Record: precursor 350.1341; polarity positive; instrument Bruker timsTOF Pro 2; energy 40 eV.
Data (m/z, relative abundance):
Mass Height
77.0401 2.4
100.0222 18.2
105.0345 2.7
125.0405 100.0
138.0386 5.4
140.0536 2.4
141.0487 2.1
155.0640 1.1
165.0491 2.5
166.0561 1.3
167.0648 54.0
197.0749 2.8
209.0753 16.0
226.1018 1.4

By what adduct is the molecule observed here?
[M+H]+
So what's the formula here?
C17H20FN3O2S
SMILES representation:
CC(=O)NC1(c2nc(C)cs2)CCN(Cc2ccc(O)c(F)c2)C1
